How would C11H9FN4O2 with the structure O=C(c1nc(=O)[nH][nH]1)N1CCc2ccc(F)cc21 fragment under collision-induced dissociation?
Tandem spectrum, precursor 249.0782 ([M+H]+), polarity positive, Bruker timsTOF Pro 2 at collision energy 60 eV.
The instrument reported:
<pre>
69.0089 (30%)
69.9924 (9%)
83.0292 (10%)
84.0196 (37%)
91.0546 (10%)
109.0451 (70%)
112.0144 (100%)
117.0581 (8%)
126.0347 (15%)
136.0560 (87%)
138.0723 (14%)
146.0406 (24%)
</pre>
CCS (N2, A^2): 149.2
